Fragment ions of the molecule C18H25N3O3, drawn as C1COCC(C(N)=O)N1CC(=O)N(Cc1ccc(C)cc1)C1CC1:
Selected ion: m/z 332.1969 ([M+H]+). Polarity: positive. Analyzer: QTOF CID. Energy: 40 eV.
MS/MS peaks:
strong (>30%): 98.060 105.070 86.061
medium (5-30%): 202.124 143.082
weak (<5%): 115.087 103.055 79.055
Collision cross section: 180.3
